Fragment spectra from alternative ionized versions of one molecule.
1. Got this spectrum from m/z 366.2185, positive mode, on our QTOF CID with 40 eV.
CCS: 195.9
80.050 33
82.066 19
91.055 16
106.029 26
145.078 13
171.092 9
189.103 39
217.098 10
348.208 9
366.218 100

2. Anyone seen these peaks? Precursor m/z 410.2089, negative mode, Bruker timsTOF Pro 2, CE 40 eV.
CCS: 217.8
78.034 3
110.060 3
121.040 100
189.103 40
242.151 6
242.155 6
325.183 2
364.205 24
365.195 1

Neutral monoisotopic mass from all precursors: 365.2112 from 366.2185 as [M+H]+; 365.2107 from 410.2089 as [M+HCOO]-.
1. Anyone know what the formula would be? C22H27N3O2
2. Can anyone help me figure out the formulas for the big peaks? from the [M+H]+ precursor, 189.103 C11H13N2O+, 106.029 C6H4NO+, 91.055 C7H7+, 82.066 C5H8N+, 80.050 C5H6N+
3. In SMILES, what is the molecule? CCC(CNC(=O)C1CCN(C(=O)c2ccncc2)CC1)c1ccccc1
